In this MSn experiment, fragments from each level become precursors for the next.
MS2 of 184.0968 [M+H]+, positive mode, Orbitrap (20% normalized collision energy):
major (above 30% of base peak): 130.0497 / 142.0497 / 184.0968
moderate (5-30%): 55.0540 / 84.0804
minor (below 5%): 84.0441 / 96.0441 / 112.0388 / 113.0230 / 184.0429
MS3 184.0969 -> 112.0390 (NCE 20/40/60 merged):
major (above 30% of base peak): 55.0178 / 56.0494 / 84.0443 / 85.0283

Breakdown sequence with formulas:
C9H14NO3+ -(C4H8O)-> C5H6NO2+
Formula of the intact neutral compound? C9H13NO3. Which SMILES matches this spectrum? O=C(O)C1CC(=O)N(CC2CC2)C1.
